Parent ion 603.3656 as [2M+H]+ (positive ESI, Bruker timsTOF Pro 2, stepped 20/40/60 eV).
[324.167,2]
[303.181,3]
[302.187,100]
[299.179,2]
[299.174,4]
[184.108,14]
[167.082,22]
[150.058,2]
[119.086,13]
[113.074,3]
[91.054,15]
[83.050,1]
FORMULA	C17H23N3O2
GROUPS	lactam; urea; benzene ring; pyrrolidine
SMILES	CCC(NC(=O)N1CCC2(CNC(=O)C2)C1)c1ccccc1
NAME	8-oxo-N-[(1S)-1-phenylpropyl]-2,7-diazaspiro[4.4]nonane-2-carboxamide
